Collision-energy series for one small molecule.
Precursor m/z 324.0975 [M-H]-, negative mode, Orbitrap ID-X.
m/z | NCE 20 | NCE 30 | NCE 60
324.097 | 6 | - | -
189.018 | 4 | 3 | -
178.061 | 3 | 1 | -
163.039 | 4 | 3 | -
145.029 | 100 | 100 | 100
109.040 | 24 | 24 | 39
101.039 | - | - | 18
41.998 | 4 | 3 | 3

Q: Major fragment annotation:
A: 145.029 C9H5O2-; 109.040 C5H5N2O-; 101.039 C8H5-
Q: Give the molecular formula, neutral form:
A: C17H15N3O4
Q: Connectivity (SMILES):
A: Cc1ccc(=O)n(CCNC(=O)c2cc(=O)c3ccccc3o2)n1
